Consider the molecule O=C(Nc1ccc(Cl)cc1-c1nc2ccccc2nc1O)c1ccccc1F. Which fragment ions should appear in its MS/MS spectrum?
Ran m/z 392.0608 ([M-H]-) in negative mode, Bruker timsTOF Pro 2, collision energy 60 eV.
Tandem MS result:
[
216.0579(41%)
217.0702(6%)
252.0338(100%) "C14H7ClN3-"
]
Ion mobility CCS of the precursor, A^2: 190.7
